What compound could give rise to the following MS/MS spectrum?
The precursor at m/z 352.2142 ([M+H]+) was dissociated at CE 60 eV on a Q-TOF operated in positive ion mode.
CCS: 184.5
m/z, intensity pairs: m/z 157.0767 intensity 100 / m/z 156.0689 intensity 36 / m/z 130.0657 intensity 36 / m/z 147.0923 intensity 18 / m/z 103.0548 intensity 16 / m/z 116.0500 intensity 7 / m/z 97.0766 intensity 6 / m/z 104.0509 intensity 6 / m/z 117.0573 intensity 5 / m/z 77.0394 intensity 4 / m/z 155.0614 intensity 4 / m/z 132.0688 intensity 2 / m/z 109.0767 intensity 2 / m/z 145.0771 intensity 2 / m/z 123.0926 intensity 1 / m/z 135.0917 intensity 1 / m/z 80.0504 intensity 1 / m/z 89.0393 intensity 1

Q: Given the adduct [M+H]+, what is the neutral mass? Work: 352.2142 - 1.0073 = 351.2069 Da.
There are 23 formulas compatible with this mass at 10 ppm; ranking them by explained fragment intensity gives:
C17H26FN5O2 -0.4 ppm, 96%
C18H30N3O2P -1.8 ppm, 95%
C20H25N5O +2.9 ppm, 93%
C17H29N5OS -6.7 ppm, 91%
C19H30ClN3O -2.3 ppm, 37%
Fragment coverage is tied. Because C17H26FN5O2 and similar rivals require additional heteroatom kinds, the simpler C20H25N5O is chosen (+2.9 ppm; RDBE 11).
Main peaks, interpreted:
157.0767 C10H9N2+, loss of C10H17N3O
156.0689 C10H8N2+, loss of C10H18N3O
147.0923 C9H11N2+, loss of C11H15N3O
130.0657 C9H8N+, loss of C11H18N4O
116.0500 C8H6N+, loss of C12H20N4O
104.0509 C7H6N+, loss of C13H20N4O
97.0766 C5H9N2+, loss of C15H17N3O
Pieces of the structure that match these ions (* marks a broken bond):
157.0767 *Cc1nccn1-c1ccccc1
156.0689 *Cc1nccn1-c1ccccc1
97.0766 *c1nc(C)c(C)[nH]1
Which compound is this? 2-[(2S,4R)-4-methoxy-1-[(1-phenyl-1H-imidazol-2-yl)methyl]pyrrolidin-2-yl]-4,5-dimethyl-1H-imidazole, C20H25N5O, SMILES COC1CC(c2nc(C)c(C)[nH]2)N(Cc2nccn2-c2ccccc2)C1.
